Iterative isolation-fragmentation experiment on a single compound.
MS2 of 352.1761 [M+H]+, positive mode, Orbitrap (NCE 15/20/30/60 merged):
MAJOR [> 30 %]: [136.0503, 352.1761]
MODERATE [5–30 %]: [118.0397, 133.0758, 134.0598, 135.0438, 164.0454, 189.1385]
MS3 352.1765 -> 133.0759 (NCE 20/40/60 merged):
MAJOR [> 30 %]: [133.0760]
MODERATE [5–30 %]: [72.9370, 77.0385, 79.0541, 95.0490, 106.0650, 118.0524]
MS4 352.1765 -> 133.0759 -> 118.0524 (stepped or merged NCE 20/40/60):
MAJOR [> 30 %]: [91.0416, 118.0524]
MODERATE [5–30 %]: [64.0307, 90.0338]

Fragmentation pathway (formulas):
C19H22N5O2+ -(C11H13N3O2)-> C8H9N2+ -(CH3)-> C7H6N2+
FORMULA: C19H21N5O2
SMILES: Cc1cc(C(=O)NCC(C)C)ccc1NC(=O)c1ccc2[nH]ncc2n1
